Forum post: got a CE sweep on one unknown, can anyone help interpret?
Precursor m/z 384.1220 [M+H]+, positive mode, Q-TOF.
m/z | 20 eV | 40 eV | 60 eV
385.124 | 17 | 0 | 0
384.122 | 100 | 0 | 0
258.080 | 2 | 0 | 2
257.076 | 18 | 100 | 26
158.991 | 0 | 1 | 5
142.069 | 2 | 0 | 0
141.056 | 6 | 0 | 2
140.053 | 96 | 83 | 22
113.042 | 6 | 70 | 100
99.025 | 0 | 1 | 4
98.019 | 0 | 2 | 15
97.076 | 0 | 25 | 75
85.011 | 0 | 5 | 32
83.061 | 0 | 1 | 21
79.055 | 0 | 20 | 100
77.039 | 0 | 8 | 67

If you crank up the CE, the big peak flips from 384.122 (C17H23FN3O2S2+) to 79.055 (C6H7+).
1. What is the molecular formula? C17H22FN3O2S2
2. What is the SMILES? CC(C)c1cnc(CN2CCN(S(=O)(=O)c3ccc(F)cc3)CC2)s1
3. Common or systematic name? 1-(4-fluorobenzenesulfonyl)-4-{[5-(propan-2-yl)-1,3-thiazol-2-yl]methyl}piperazine
